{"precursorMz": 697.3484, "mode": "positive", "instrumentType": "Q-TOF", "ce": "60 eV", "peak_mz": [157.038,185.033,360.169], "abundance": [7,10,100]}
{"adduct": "[2M+Na]+", "formula": "C20H23N3O2", "precursor_ion": "C40H46N6NaO4+", "fragments": "360.169 C20H23N3NaO2+, 185.033 C8H6N2NaO2+, 157.038 C7H6N2NaO+", "smiles": "Cc1ccc(C2CCCN2C(=O)CNC(=O)c2ccccn2)cc1C", "name": "N-{2-[2-(3,4-dimethylphenyl)pyrrolidin-1-yl]-2-oxoethyl}pyridine-2-carboxamide"}
